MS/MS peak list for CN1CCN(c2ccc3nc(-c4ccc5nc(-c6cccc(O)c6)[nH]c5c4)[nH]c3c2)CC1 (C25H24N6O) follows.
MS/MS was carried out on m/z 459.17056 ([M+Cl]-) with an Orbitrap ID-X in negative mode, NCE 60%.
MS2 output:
{423.19290, 99} C25H23N6O-
{364.11896, 100} C22H14N5O-
{352.11932, 48} C21H14N5O-
